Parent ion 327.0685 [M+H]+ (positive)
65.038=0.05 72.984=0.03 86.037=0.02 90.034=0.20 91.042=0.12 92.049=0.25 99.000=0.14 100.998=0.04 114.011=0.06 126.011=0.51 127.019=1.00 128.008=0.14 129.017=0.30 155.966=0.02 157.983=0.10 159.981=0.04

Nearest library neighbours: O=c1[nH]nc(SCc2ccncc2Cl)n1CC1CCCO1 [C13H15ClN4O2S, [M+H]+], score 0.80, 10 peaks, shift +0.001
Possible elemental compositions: C18H14O4S (-0.2 ppm), C10H15F5O4S (+0.3 ppm), C16H16F2OS2 (+0.5 ppm), C13H15ClN4O2S (+2.5 ppm); 96 CHNOPSFCl formulas within 10 ppm
Neutral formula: C13H15ClN4O2S
Fragment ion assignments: 157.983 C6H5ClNS+; 126.011 C4H4N3S+; 92.049 C6H6N+; 91.042 C6H5N+; 90.034 C6H4N+
Assigned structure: C(C1CCCO1)n1c(SCc2ccc(Cl)cn2)n[nH]c1=O
MS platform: Bruker timsTOF Pro 2
CE: 60 eV
CCS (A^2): 168.2
